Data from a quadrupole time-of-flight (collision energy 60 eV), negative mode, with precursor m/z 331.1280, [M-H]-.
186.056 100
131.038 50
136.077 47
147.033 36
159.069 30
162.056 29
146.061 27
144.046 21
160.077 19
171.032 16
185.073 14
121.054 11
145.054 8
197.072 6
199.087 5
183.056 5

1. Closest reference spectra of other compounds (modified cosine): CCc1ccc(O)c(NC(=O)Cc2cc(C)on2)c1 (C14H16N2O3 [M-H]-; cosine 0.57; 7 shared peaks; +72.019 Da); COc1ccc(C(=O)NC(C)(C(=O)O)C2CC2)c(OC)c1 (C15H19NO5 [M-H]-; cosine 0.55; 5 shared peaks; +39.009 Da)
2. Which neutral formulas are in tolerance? C15H19F3N2O3 (+1.5 ppm), C10H23ClF2N6S (-2.6 ppm), C9H24N4O7S (-3.9 ppm); 60 CHNOPSFCl formulas within 10 ppm
3. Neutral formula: C15H19F3N2O3
4. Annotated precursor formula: C15H18F3N2O3-
5. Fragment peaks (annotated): 186.056 C11H8NO2-; 136.077 C8H10NO-; 131.038 C8H5NO-
6. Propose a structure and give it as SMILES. CCc1ccc(O)c(NC(=O)C2COCCN2CC(F)(F)F)c1
